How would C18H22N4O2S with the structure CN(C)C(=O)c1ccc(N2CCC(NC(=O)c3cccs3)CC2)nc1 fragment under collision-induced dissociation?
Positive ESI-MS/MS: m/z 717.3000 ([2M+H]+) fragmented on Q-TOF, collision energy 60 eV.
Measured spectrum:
peak_mz = 110.990; 135.060; 161.108; 178.098; 179.093; 204.118; 232.145; 314.096
Relative intensity = 18; 2; 8; 77; 3; 2; 100; 86
ion = C5H3OS+; -; C10H13N2+; C9H12N3O+; -; -; C13H18N3O+; C16H16N3O2S+
CCS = 263.0
